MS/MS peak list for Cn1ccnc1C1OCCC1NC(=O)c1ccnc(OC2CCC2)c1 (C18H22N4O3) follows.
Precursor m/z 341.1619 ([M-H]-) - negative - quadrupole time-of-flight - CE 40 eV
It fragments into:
# Intense [over 30%]
93.022 148.077 [C9H10NO-]
# Moderate [5 to 30%]
81.046 [C4H5N2-] 94.030 [C5H4NO-] 311.153 [C17H19N4O2-] 341.163 [C18H21N4O3-]
# Faint [up to 5%]
120.045 [C7H6NO-] 190.090 [C11H12NO2-] 191.083 [C10H11N2O2-] 192.079 [C9H10N3O2-] 287.115 [C14H15N4O3-]
CCS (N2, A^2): 193.8
